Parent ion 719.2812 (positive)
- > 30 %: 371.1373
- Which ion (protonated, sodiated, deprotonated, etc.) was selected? [2M+Na]+
- Computed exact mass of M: 348.1474
- Molecular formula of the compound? C21H20N2O3
- Product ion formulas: 371.1373 C21H20N2NaO3+
- Which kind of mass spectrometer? Bruker timsTOF Pro 2
- Energy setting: 20 eV
